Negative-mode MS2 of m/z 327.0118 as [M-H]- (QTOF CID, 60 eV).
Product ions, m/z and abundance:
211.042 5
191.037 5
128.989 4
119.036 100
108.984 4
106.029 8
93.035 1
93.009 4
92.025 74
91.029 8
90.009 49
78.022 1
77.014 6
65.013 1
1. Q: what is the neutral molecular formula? C12H10ClFN4O2S
2. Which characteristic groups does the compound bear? aniline nitrogen; nitrile; sulfonamide; benzene ring; pyrazole; aryl fluoride; aryl chloride
3. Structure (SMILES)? Cn1cc(C#N)c(NS(=O)(=O)Cc2ccc(Cl)c(F)c2)n1
